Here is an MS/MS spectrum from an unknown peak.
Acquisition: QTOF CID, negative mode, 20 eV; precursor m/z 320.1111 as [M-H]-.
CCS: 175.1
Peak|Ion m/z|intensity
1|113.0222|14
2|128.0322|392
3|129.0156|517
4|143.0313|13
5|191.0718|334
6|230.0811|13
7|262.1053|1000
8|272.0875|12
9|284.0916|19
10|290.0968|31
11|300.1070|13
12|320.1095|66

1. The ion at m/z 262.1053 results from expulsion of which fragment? C2H2O2
2. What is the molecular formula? C17H17F2NO3
3. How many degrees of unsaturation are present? 9
4. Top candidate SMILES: COCc1cccc(CNC(=O)COc2cc(F)cc(F)c2)c1
